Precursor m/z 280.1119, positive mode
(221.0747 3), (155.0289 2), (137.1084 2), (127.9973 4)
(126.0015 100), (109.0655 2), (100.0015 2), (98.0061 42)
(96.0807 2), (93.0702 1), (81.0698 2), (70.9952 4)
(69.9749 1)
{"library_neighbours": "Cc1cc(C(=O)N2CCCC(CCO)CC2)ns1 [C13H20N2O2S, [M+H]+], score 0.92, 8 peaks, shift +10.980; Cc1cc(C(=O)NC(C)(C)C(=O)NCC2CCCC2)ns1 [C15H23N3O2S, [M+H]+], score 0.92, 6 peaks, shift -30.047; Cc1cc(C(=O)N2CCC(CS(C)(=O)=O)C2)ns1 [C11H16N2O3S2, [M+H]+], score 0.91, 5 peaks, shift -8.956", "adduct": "[M+H]+", "candidate_formulas": "C13H17N3O2S (+1.7 ppm), C18H14FNO (-4.7 ppm), C10H15F2N3O4 (+5.6 ppm), C10H16ClF2N5 (-5.8 ppm); 24 CHNOPSFCl formulas within 10 ppm", "formula": "C13H17N3O2S", "fragments": "221.0747 C11H13N2OS+, 126.0015 C5H4NOS+, 98.0061 C4H4NS+", "groups": "amide, lactam, piperidine", "smiles": "Cc1cc(C(=O)N2CCC3NC(=O)CCC3C2)ns1", "name": "6-(5-methyl-1,2-thiazole-3-carbonyl)-decahydro-1,6-naphthyridin-2-one", "instrument": "Bruker timsTOF Pro 2", "collision_energy": "40 eV", "ccs": "157.2"}
